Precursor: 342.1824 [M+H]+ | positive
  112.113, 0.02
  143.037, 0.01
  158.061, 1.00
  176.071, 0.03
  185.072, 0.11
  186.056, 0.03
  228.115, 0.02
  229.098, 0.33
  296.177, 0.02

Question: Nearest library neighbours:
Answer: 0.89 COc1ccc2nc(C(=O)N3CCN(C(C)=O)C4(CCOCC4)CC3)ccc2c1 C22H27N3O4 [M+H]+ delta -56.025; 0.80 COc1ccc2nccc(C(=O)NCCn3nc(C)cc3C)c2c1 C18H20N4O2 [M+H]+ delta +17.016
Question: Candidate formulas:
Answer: C19H23N3O3 (+3.5 ppm), C11H28ClN7OS (-3.9 ppm), C16H25ClFN5 (-9.2 ppm); 41 CHNOPSFCl formulas within 10 ppm
Question: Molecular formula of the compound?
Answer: C19H23N3O3
Question: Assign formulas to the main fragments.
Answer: 229.098 C13H13N2O2+, 185.072 C11H9N2O+, 158.061 C10H8NO+
Question: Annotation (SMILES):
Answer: COc1ccc2nc(C(=O)N3CCNC(=O)C3CC(C)C)ccc2c1
Question: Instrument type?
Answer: Bruker timsTOF Pro 2
Question: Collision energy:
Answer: 40 eV
Question: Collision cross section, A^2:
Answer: 181.8
